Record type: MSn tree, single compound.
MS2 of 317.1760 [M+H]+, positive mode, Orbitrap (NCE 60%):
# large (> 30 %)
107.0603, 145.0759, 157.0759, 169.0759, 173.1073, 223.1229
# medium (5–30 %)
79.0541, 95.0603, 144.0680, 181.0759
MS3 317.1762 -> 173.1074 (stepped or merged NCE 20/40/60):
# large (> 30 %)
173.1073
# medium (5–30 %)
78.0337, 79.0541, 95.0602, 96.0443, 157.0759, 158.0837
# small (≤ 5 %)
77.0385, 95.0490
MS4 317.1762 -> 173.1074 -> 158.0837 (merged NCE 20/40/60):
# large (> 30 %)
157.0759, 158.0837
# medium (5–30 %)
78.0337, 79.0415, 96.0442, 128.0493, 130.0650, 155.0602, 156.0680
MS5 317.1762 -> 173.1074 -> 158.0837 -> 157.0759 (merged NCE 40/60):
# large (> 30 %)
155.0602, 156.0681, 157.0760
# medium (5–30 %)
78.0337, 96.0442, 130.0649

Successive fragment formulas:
C20H21N4+ -(C9H8N2)-> C11H13N2+ -(CH3)-> C10H10N2+ -(H)-> C10H9N2+
Identify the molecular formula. C20H20N4. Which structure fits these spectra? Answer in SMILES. c1ccc(N2CC3CCN(c4nccc5ccccc45)C3C2)nc1. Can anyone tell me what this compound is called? 1-[5-(pyridin-2-yl)-octahydropyrrolo[3,4-b]pyrrol-1-yl]isoquinoline.
